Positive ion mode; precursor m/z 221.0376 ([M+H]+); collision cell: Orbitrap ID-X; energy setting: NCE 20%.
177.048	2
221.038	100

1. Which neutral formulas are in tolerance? C7H12ClF3S (+1.3 ppm), C10H8N2O2S (-1.5 ppm), C4H11Cl2FN4O (+4.2 ppm), C5H8F4N2OS (+4.4 ppm); 12 CHNOPSFCl formulas within 5 ppm
2. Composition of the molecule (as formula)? C10H8N2O2S
3. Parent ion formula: C10H9N2O2S+
4. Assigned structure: c1(C(=O)O)sc(-c2ccccn2)nc1C
